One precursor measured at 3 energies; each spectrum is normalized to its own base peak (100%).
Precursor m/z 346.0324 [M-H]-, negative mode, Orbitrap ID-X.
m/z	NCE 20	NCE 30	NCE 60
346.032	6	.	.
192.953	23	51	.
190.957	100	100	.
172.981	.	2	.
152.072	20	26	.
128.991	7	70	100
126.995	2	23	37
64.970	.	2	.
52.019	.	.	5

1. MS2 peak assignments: 152.072 C8H10NO2-; 128.991 C6H3ClF-
2. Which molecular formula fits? C14H15ClFNO4S
3. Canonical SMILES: O=C(O)C1C2CCCC2CN1S(=O)(=O)c1cccc(Cl)c1F
